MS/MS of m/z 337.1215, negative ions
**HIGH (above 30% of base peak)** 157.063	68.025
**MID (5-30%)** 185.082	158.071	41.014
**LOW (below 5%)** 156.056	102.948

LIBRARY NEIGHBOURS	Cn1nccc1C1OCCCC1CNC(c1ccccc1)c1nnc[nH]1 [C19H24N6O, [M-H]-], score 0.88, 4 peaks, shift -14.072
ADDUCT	[M-H]-
FORMULA	C19H19ClN4
SMILES	c1n[nH]c(C(NCC2(c3cccc(Cl)c3)CC2)c2ccccc2)n1
INSTRUMENT	Orbitrap ID-X
COLLISION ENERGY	NCE 45
